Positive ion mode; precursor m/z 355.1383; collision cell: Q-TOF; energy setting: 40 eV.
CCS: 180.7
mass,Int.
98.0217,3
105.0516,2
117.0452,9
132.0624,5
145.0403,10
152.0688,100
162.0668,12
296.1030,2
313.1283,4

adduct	[M+H]+
formula	C16H17F3N4O2
smiles	CC(=O)N1CC(NC(=O)c2ccc(C#N)c(C)n2)CCC1C(F)(F)F
